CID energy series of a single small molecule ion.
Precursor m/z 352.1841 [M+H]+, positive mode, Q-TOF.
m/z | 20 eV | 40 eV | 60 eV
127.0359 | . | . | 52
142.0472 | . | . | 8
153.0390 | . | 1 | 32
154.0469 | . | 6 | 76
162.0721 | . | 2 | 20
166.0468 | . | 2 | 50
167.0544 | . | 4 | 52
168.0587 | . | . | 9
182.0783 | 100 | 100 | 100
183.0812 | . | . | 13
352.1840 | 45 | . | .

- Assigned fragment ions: 182.0783 C10H10F2N+; 167.0544 C9H7F2N+; 166.0468 C9H6F2N+; 154.0469 C8H6F2N+; 153.0390 C8H5F2N+; 127.0359 C7H5F2+
- Determine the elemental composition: C18H23F2N3O2
- Structure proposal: c1c(F)c(F)cc2c1CCCN2CC(=O)N1CCCC(NC(C)=O)C1
- Which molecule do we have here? N-{1-[2-(6,7-difluoro-1,2,3,4-tetrahydroquinolin-1-yl)acetyl]piperidin-3-yl}acetamide
